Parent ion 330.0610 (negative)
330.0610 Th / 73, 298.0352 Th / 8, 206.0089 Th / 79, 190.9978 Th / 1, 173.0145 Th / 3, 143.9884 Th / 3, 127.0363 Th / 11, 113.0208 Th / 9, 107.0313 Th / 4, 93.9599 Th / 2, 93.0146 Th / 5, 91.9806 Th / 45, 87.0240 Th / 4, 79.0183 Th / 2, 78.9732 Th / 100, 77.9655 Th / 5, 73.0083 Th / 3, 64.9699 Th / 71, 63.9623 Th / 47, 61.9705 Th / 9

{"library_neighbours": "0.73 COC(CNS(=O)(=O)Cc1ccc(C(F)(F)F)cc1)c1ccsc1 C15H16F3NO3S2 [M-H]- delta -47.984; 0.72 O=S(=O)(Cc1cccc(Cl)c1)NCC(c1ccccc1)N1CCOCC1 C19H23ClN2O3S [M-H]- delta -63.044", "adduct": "[M-H]-", "neutral_mass": "331.0690", "formula": "C14H15F2NO4S", "smiles": "COC(CNS(=O)(=O)Cc1cc(F)cc(F)c1)c1ccco1", "instrument": "Orbitrap ID-X, MSn scans merged into one pseudo-MS2", "collision_energy": "stepped or merged NCE 20/30/40/60"}
